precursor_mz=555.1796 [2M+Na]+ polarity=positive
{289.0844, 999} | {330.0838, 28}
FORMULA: C17H14O3
FRAGMENTS: 289.0844 C17H14NaO3+
RDBE: 11
INSTRUMENT: Bruker timsTOF Pro 2
COLLISION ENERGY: 20 eV
CCS: 245.1
